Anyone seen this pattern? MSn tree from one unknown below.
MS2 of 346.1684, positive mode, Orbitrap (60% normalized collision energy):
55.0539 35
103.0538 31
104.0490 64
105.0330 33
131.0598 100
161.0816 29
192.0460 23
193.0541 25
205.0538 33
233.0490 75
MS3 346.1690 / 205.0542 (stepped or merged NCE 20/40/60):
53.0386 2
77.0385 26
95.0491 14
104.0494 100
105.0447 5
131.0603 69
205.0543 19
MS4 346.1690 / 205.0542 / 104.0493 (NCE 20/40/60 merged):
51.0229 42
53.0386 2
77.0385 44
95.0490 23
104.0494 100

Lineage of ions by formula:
C17H24N5OS+, minus C8H15NO gives C9H9N4S+, minus C2H3N3S gives C7H6N+
What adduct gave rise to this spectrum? [M+H]+
Composition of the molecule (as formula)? C17H23N5OS
2D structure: CC1CCCCC1NC(=O)CSc1nnc(-c2ccccc2)n1N
